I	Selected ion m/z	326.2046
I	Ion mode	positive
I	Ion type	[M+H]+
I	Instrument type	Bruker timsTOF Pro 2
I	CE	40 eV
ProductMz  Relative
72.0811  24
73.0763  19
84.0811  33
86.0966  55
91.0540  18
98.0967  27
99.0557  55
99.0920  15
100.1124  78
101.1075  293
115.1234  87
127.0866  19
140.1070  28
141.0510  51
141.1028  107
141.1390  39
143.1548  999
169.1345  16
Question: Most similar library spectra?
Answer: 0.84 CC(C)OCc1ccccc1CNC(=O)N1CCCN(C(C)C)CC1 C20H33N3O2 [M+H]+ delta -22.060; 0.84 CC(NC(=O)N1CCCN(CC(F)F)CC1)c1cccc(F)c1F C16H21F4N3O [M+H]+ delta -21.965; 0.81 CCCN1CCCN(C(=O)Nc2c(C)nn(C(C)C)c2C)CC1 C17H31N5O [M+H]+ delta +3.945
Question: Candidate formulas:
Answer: C17H25F2N3O (+2.3 ppm), C11H27N5O6 (+3.7 ppm), C13H32N3O2PS (+6.3 ppm), C16H27N3O4 (-8.7 ppm); 19 CHNOPSFCl formulas within 10 ppm
Question: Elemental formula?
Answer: C17H25F2N3O
Question: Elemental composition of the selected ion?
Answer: C17H26F2N3O+
Question: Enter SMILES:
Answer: CC(C)N1CCCN(C(=O)NC(c2ccccc2)C(F)F)CC1
Question: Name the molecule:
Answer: N-(2,2-difluoro-1-phenylethyl)-4-(propan-2-yl)-1,4-diazepane-1-carboxamide
